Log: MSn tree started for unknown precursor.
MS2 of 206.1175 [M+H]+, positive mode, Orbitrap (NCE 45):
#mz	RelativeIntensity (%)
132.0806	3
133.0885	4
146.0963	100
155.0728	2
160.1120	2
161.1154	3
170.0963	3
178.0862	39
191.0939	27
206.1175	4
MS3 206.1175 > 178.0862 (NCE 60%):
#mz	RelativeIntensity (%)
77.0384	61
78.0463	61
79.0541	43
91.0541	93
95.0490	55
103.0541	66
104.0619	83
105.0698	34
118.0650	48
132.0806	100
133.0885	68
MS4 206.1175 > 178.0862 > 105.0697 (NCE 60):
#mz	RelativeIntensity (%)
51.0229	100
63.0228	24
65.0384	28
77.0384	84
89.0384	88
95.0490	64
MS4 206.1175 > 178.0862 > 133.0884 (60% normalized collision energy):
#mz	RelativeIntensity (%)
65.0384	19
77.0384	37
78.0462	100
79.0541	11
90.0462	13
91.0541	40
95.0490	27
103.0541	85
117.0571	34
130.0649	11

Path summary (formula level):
C12H16NO2+ -(C2H4)-> C10H12NO2+ -(C2H3NO2)-> C8H9+
C12H16NO2+ -(C2H4)-> C10H12NO2+ -(CHO2)-> C9H11N+
- What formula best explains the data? C12H15NO2
- Putative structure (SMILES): CN1CCCc2cc(CC(=O)O)ccc21
